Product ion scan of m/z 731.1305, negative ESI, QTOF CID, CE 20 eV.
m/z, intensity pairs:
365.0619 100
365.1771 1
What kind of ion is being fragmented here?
[2M-H]-
If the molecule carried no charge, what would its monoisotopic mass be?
366.0686
Which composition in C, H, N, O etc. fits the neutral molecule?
C16H15FN2O5S
What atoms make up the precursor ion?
C32H29F2N4O10S2-
